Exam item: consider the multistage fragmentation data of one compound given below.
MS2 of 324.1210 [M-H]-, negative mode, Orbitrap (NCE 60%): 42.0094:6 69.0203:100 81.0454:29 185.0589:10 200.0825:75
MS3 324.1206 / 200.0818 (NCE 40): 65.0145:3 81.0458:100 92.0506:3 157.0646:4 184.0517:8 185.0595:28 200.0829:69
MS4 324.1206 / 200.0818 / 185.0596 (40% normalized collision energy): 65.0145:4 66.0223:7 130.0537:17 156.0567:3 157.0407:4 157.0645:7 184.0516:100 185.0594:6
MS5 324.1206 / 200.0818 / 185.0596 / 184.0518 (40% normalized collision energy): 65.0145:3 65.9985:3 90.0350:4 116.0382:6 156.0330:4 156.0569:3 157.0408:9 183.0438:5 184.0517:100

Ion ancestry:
C15H14N7O2-, minus C4H4N4O gives C11H10N3O-, minus CH3 gives C10H7N3O-, minus H gives C10H6N3O-
1. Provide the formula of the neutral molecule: C15H15N7O2
2. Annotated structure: Cn1ccnc1C(=O)c1ccc(NC(=O)CCn2cnnn2)cc1
